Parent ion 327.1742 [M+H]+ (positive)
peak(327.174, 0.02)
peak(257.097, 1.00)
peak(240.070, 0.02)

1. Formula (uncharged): C16H26N2O3S
2. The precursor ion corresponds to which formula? C16H27N2O3S+
3. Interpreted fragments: 257.097 C11H17N2O3S+
4. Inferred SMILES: c1cc(C(=O)NC(C)(C)CC)ccc1S(=O)(=O)N(CC)CC
5. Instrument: Bruker timsTOF Pro 2
6. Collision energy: 20 eV
7. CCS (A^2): 204.7
